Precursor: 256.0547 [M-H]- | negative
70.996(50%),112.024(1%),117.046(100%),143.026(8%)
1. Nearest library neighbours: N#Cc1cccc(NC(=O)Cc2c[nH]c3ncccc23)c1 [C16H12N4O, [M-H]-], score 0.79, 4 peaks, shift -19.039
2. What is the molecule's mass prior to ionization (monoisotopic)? 257.0623
3. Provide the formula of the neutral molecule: C13H11N3OS
4. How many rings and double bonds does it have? 10
5. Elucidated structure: Cc1nc(CC(=O)Nc2ccc(C#N)cc2)cs1
6. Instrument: Bruker timsTOF Pro 2
7. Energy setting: 40 eV
8. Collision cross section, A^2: 172.8
